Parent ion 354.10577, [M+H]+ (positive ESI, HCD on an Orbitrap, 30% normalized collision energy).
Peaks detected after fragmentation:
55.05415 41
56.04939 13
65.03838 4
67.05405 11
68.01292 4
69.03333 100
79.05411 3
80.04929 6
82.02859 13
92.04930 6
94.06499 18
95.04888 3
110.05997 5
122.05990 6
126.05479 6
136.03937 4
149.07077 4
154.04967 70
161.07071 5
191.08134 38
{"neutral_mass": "353.0987", "precursor_ion": "C16H15F3N3O3+", "formula": "C16H14F3N3O3", "groups": "amide, pyridine, trifluoromethyl", "smiles": "O=C(c1cc(C2CC2)on1)N1CC(Oc2ccnc(C(F)(F)F)c2)C1"}
